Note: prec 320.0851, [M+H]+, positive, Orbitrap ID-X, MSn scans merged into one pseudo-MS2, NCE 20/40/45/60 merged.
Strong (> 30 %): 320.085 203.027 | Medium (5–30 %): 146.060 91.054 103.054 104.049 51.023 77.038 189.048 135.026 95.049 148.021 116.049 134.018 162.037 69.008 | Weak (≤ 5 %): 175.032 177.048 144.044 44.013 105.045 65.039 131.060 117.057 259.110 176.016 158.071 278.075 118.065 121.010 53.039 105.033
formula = C18H13N3OS
smiles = O=c1cc(-c2ccccc2)[nH]n1-c1nc(-c2ccccc2)cs1
